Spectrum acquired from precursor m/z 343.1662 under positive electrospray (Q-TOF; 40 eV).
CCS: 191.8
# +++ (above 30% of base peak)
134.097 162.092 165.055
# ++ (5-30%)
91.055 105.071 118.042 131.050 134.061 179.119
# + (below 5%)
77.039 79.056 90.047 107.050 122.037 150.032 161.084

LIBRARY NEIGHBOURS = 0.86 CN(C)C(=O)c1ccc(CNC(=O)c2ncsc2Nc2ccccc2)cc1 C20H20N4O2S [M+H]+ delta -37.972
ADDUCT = [M+H]+
NEUTRAL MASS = 342.1580
FORMULA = C19H22N2O4
FRAGMENTS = 165.055 C9H9O3+; 162.092 C10H12NO+; 134.097 C9H12N+; 118.042 C8H6O+; 105.071 C8H9+
DIAGNOSTIC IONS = 91.055 = benzyl/tropylium
SMILES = COc1cc(C)cc(C(=O)NCc2ccc(C(=O)N(C)C)cc2)c1O
